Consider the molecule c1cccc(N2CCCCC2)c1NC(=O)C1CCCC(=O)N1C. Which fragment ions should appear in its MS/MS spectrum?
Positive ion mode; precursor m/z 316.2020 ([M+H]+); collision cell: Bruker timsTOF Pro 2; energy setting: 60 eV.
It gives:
STRONG, over 30% | 84.0808 / 112.0760
MEDIUM, 5 to 30% | 82.0649
WEAK, up to 5% | 71.0493 / 119.0603 / 173.1075
